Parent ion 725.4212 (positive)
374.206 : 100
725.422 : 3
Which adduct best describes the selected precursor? [2M+Na]+. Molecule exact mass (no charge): 351.2158. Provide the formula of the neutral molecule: C18H29N3O4. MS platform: Bruker timsTOF Pro 2. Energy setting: 20 eV. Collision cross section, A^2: 264.4.
